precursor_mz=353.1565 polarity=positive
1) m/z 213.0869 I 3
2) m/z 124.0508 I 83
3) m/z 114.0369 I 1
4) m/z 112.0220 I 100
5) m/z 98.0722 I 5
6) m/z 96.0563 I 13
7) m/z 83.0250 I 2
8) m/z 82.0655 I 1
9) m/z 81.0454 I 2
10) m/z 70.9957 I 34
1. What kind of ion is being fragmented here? [M+H]+
2. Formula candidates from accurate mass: C14H26ClFN4OS (-2.2 ppm), C15H21FN6OS (+3.0 ppm), C16H22FN4O2P (+7.9 ppm), C18H24O7 (-8.5 ppm), C14H29ClN4S2 (-8.5 ppm); 62 CHNOPSFCl formulas within 10 ppm
3. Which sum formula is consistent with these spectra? C15H21FN6OS
4. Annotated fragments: 213.0869 C10H14FN2S+; 124.0508 C5H6N3O+; 112.0220 C5H6NS+; 98.0722 C4H8N3+
5. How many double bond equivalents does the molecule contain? 8
6. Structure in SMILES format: Cc1nc(CN2CC(F)CC2CNC(=O)Nc2ccnn2C)cs1
7. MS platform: Bruker timsTOF Pro 2
8. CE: 60 eV
9. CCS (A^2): 181.7
